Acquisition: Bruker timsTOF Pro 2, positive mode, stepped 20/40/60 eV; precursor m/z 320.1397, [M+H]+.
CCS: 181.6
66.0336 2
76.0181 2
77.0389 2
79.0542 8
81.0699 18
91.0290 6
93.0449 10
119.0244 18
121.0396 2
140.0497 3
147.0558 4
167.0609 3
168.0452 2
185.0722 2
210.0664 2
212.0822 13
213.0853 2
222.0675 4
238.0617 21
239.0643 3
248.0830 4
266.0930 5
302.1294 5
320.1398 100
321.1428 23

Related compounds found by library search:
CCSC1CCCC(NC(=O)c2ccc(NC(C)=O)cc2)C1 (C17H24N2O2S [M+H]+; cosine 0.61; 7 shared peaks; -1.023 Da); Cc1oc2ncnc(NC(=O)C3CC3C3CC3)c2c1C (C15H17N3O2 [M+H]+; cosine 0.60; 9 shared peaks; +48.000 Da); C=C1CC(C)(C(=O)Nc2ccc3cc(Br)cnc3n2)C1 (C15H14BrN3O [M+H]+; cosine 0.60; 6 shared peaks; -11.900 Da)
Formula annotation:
C19H17N3O2
Which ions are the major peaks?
238.0617 C13H8N3O2+; 212.0822 C12H10N3O+; 119.0244 C6H3N2O+; 93.0449 C5H5N2+; 81.0699 C6H9+
Detected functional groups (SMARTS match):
amide, nitrile, benzene ring, pyridine
In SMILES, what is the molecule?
N#Cc1ccccc1Oc1ccc(NC(=O)C2CC=CCC2)cn1
